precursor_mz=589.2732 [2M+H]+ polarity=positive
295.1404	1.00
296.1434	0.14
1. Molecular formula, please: C13H18N4O4
2. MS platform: Bruker timsTOF Pro 2
3. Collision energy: 20 eV
4. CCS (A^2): 231.3
